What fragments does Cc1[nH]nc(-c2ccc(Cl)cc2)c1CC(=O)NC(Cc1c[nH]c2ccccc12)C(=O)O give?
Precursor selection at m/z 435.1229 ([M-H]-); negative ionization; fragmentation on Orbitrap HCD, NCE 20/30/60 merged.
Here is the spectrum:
(72.0083 37)[C2H2NO2-] (74.0239 189)[C2H4NO2-] (116.0494 320)[C8H6N-] (142.0649 97)[C10H8N-] (159.0913 46)[C10H11N2-] (162.0100 26)[C9H5ClN-] (203.0808 1000)[C11H11N2O2-] (205.0519 33) (216.0079 20) (231.0311 279) (306.0626 20)[C14H13ClN3O3-] (435.1204 118)[C23H20ClN4O3-]
